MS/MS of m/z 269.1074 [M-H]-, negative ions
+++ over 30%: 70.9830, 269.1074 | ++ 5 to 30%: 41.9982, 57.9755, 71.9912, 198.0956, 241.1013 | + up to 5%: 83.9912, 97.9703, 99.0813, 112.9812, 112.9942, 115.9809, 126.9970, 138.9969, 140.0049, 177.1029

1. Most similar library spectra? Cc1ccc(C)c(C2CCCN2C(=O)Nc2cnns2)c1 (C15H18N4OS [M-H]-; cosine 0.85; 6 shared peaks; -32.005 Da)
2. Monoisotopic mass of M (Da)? 270.1150
3. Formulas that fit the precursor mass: C9H20FN2O4P (+0.8 ppm), C11H18N4O2S (-1.4 ppm), C11H24ClO3P (-1.8 ppm), C11H15F5N2 (-3.2 ppm), C13H19ClN2O2 (+4.3 ppm); 13 CHNOPSFCl formulas within 5 ppm
4. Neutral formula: C11H18N4O2S
5. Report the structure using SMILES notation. CC(C)CC1COCCN1C(=O)Nc1cnns1
6. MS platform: Orbitrap ID-X, MSn scans merged into one pseudo-MS2
7. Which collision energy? NCE 20/30/40/60 merged
